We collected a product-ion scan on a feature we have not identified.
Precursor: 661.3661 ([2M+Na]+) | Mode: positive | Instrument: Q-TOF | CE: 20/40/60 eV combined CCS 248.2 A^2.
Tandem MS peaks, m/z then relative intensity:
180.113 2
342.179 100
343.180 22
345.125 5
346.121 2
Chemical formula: C17H25N3O3. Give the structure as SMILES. c1(OCC(=O)N2CCCN(CC(N)=O)CC2)cc(C)cc(C)c1.
